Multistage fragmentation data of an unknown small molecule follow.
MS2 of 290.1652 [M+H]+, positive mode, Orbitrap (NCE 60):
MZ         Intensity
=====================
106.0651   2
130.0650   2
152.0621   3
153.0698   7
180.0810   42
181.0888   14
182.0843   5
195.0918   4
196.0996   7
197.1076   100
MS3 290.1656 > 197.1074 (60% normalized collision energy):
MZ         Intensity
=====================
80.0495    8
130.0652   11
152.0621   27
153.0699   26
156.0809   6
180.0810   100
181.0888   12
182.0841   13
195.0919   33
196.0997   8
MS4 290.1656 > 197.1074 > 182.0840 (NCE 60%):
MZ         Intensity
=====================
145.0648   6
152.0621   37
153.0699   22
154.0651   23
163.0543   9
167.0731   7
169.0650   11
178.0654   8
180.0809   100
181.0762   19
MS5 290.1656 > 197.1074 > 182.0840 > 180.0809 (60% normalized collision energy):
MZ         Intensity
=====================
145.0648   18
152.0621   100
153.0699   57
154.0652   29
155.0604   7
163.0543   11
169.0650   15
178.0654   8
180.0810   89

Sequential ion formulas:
C19H20N3+ -(C6H7N)-> C13H13N2+ -(CH3)-> C12H10N2+
Suggest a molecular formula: C19H19N3
Proposed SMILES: Nc1ccc(C(c2ccc(N)cc2)c2ccc(N)cc2)cc1
